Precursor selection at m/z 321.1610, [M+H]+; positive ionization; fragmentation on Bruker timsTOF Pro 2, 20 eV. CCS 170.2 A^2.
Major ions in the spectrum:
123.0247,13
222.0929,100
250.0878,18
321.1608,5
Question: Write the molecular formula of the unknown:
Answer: C17H21FN2O3
Question: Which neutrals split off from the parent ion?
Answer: C4H9N (pyrrolidine) to 250.0878
Question: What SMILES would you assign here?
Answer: c1cccc(C(=O)N2CC(OC)CC2C(=O)N2CCCC2)c1F
